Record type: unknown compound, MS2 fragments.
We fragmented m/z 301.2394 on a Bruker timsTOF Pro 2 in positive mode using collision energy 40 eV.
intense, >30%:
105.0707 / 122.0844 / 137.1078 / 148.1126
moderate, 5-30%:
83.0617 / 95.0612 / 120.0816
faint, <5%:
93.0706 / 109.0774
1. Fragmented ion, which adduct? [M+H]+
2. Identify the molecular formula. C18H28N4
3. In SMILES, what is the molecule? CN(C)Cc1ccccc1CNCc1c[nH]nc1C(C)(C)C
